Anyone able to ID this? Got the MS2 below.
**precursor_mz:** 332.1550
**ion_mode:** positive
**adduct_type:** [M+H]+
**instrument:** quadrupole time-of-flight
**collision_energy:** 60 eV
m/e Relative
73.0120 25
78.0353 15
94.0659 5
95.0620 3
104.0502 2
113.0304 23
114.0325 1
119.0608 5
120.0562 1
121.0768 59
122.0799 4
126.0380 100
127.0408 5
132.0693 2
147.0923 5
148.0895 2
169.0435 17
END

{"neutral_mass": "331.1467", "precursor_ion": "C16H22N5OS+", "fragments": "126.0380 C6H8NS+; 121.0768 C7H9N2+; 113.0304 C5H7NS+", "formula": "C16H21N5OS", "rdbe": "9", "groups": "urea; pyridine; piperazine; thiazole", "smiles": "Cc1cnc(CCNC(=O)N2CCN(c3ccccn3)CC2)s1"}
